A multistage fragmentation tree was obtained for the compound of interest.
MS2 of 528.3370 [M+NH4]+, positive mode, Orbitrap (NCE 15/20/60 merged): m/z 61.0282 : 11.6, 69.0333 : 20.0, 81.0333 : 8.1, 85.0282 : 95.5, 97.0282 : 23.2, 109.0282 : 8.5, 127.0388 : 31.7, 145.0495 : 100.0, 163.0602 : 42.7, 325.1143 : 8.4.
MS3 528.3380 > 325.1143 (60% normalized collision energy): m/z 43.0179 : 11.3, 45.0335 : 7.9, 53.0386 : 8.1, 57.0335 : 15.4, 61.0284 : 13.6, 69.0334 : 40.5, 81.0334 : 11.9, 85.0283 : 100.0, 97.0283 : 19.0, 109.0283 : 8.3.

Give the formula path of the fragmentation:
C24H50NO11+ -(C12H29NO)-> C12H21O10+
Give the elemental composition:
C24H46O11
Give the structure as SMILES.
C(CCCC)CCCCCCCOC1OC(CO)C(OC2OC(CO)C(O)C(O)C2O)C(O)C1O
